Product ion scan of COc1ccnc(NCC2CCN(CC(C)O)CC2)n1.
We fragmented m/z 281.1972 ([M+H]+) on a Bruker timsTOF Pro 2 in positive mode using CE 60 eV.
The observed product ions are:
Major [30-100%] | 98.0967 [C6H12N+] / 109.0399 [C5H5N2O+] / 138.0663 [C6H8N3O+]
Moderate [5-30%] | 69.0447 [C3H5N2+] / 79.0543 [C6H7+] / 82.0288 / 82.0651 [C5H8N+] / 156.1385 [C9H18NO+]
Ion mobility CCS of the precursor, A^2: 163.9
